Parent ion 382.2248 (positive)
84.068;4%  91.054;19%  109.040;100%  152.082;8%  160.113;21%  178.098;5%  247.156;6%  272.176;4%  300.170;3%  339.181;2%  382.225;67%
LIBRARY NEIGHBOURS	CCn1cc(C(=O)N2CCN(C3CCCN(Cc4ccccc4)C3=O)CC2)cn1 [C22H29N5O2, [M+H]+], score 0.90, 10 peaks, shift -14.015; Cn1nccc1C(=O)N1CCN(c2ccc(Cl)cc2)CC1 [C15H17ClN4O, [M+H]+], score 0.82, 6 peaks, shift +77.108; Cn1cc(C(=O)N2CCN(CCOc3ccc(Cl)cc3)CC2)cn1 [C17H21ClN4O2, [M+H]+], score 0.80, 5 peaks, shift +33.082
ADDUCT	[M+H]+
FORMULA	C21H27N5O2
RDBE	11
SMILES	Cn1cc(C(=O)N2CCN(C3CCCN(Cc4ccccc4)C3=O)CC2)cn1
INSTRUMENT	Bruker timsTOF Pro 2
COLLISION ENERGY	stepped 20/40/60 eV
CCS	200.5
